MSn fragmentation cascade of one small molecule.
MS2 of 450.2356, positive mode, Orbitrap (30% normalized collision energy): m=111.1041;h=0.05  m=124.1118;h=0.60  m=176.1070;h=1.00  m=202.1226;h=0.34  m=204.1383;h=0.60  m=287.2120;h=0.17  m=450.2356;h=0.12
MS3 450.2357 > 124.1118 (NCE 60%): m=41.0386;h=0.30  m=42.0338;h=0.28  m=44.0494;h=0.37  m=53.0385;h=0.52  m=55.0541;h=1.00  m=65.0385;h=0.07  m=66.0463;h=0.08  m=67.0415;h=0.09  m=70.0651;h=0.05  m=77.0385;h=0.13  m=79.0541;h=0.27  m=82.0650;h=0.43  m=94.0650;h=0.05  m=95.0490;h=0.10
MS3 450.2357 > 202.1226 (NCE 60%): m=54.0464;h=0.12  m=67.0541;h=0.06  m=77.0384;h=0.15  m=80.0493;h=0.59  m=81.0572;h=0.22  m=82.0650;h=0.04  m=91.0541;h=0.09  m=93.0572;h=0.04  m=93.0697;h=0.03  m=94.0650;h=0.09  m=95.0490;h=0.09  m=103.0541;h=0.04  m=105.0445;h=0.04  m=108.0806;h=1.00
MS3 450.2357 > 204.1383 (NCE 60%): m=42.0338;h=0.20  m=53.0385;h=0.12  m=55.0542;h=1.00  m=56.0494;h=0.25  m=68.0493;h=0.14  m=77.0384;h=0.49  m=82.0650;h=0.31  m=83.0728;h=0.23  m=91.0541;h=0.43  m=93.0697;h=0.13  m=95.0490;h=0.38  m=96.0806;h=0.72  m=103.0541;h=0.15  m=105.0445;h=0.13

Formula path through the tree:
C24H31F3N3O2+ -(C16H17F3N2O2)-> C8H14N+
C24H31F3N3O2+ -(C11H15F3N2O)-> C13H16NO+
C24H31F3N3O2+ -(C11H13F3N2O)-> C13H18NO+
What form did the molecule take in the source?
[M+H]+
Formula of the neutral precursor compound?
C24H30F3N3O2
Candidate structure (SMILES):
FC(F)(F)c1ccc(OC2CCN(C3CCN(CCOc4ccccc4)CC3)CC2)nc1
Which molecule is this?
1'-(2-phenoxyethyl)-4-{[5-(trifluoromethyl)pyridin-2-yl]oxy}-1,4'-bipiperidine
